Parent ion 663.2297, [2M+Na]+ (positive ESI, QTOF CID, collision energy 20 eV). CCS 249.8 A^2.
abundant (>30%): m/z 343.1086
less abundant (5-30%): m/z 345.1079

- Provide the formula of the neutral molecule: C16H20N2O3S
- Ion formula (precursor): C32H40N4NaO6S2+
